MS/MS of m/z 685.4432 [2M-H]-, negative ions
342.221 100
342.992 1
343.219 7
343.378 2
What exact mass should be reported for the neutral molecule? 343.2260
Molecular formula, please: C20H29N3O2
MS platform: Bruker timsTOF Pro 2
Which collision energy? 20 eV
Collision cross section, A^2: 271.4
